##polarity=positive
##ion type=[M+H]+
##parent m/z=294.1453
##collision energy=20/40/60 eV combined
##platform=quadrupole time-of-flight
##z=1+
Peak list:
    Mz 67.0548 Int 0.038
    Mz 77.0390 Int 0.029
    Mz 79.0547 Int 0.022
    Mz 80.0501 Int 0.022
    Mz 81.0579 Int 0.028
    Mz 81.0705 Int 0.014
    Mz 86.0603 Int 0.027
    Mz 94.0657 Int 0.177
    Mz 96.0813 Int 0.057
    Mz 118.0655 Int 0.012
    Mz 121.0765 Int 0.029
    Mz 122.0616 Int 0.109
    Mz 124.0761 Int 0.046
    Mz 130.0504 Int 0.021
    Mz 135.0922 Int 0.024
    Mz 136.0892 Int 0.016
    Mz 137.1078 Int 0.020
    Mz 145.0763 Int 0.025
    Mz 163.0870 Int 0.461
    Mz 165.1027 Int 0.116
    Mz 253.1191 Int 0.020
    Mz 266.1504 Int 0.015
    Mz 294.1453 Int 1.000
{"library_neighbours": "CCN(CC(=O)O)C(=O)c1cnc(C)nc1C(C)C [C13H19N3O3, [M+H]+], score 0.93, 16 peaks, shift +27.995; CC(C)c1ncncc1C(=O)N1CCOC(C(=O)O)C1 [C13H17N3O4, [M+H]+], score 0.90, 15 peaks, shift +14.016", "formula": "C14H19N3O4", "fragments": "165.1027 C9H13N2O+; 163.0870 C9H11N2O+", "smiles": "c1(C)ncc(C(=O)N2CCOC(C(=O)O)C2)c(C(C)C)n1"}
